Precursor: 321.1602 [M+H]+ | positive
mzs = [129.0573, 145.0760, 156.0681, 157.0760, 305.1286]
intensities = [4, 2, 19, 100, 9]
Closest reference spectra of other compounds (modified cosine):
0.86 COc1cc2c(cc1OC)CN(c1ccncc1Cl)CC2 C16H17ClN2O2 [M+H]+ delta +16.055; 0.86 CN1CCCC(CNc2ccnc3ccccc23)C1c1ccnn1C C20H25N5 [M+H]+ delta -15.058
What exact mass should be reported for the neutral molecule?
320.1525
What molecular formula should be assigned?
C20H20N2O2
MS2 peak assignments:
305.1286 C19H17N2O2+, 157.0760 C10H9N2+, 156.0681 C10H8N2+
Annotated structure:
COc1cc2c(cc1OC)CN(c1ccnc3ccccc13)CC2
Instrument:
Orbitrap ID-X
Which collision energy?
NCE 60
